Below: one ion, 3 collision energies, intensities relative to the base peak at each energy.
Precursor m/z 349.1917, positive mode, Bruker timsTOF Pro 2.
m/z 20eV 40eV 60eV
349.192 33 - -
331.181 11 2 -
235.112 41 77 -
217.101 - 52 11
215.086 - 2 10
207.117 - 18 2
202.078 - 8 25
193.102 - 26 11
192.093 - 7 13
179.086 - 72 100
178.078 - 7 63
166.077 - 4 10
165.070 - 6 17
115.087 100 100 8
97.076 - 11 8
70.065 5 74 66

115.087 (C5H11N2O+) is most intense at low collision energy but is overtaken by 179.086 (C14H11+) at high collision energy.
Name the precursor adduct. [M+H]+. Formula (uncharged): C22H24N2O2. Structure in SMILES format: O=C(CCCc1ccc2c(c1)-c1ccccc1C2)NC1CCCNC1=O.
